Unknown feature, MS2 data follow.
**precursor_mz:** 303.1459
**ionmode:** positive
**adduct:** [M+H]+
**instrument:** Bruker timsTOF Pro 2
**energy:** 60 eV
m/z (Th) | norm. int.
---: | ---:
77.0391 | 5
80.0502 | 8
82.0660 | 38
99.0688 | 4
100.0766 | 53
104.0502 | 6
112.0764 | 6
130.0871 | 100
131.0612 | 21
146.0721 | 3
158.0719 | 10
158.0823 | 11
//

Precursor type [M+H]+; M(neutral) = 303.1459 - 1.0073 = 302.1386 Da.
32 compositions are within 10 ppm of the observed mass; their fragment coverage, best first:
C15H18N4O3 +2.4 ppm, 100%
C9H19N8O2P +5.8 ppm, 96%
C10H16F2N8O -9.6 ppm, 92%
Final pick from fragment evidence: C15H18N4O3, at +2.4 ppm, RDBE 9.
With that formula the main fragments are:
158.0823 C7H12NO3+, loss of C8H7N3
158.0719 C9H8N3+, loss of C6H11NO3
130.0871 C6H12NO2+, loss of C9H7N3O
112.0764 C6H10NO+, loss of C9H9N3O2
100.0766 C5H10NO+, loss of C10H9N3O2
82.0660 C5H8N+, loss of C10H11N3O3
80.0502 C5H6N+, loss of C10H13N3O3
77.0391 C6H5+, loss of C9H14N4O3; phenyl
Matched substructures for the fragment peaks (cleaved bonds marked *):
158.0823 *CN1CC(O)CC1C(=O)OC
158.0719 *Cc1ncnn1-c1ccccc1
100.0766 *CN1CC(O)CC1*
77.0391 *c1ccccc1
Conclusion: methyl (2S,4R)-4-hydroxy-1-[(1-phenyl-1H-1,2,4-triazol-5-yl)methyl]pyrrolidine-2-carboxylate, C15H18N4O3, COC(=O)C1CC(O)CN1Cc1ncnn1-c1ccccc1.
